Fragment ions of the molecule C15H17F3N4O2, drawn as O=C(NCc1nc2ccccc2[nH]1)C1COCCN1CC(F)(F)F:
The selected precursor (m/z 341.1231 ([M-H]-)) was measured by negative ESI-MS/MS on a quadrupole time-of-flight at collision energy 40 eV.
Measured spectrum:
- LARGE [30-100%]: 171.058 [C7H8FN2O2-], 141.047, 126.024
- MEDIUM [5-30%]: 224.083 [C13H10N3O-], 236.072, 121.040 [C6H5N2O-], 146.072 [C8H8N3-], 251.094, 226.099 [C13H12N3O-], 151.051, 254.093 [C14H12N3O2-], 210.068 [C12H8N3O-]
Ion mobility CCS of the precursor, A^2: 177.9
